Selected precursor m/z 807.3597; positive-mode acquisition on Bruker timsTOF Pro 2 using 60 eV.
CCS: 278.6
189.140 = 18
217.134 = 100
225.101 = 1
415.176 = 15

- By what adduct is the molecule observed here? [2M+Na]+
- Molecular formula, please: C22H24N4O3
- Write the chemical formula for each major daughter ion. 217.134 C13H17N2O+, 189.140 C12H17N2+
- Output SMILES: COc1ccc(-c2nc(CN(C)C3CCN(Cc4ccccc4)C3=O)no2)cc1
